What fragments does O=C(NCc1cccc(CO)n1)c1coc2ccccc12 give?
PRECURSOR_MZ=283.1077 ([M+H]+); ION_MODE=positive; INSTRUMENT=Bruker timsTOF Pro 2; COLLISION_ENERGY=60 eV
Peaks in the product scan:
s (over 30%): [89.039	145.029]
m (5 to 30%): [117.034]
w (up to 5%): [77.039	191.074]
